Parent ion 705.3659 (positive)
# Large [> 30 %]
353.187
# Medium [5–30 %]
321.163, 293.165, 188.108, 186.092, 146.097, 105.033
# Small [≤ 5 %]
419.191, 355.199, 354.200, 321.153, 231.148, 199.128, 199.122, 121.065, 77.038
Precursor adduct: [2M+H]+. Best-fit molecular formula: C21H24N2O3. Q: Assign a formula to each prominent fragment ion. 353.187 C21H25N2O3+; 293.165 C19H21N2O+; 188.108 C12H14NO+; 186.092 C12H12NO+; 146.097 C10H12N+; 105.033 C7H5O+. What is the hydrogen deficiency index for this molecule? 11. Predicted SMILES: COC(C(=O)NC1CCN(C(=O)c2ccccc2)CC1)c1ccccc1. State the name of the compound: N-(1-benzoylpiperidin-4-yl)-2-methoxy-2-phenylacetamide. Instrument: Bruker timsTOF Pro 2. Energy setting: stepped 20/40/60 eV. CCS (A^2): 271.1.
